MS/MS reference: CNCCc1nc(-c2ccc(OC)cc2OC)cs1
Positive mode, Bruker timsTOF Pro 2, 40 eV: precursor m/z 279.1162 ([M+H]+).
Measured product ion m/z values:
ABUNDANT (> 30 %): m/z 165.001; 180.024; 195.048; 221.051 [C11H11NO2S+]
LESS ABUNDANT (5–30 %): m/z 151.076; 164.029; 178.033 [C9H8NOS+]; 236.075 [C12H14NO2S+]
